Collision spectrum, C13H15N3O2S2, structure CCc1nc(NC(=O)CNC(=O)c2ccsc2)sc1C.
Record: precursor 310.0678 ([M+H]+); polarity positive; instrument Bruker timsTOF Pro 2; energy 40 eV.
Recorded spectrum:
**abundant, 30-100%** 110.9900 [C5H3OS+], 143.0642 [C6H11N2S+]
**less abundant, 5-30%** 128.0406 [C5H8N2S+], 155.0643 [C7H11N2S+]
**low abundance, 0-5%** 82.9950 [C4H3S+], 101.0419, 112.9860, 140.0169 [C6H6NOS+], 235.0359
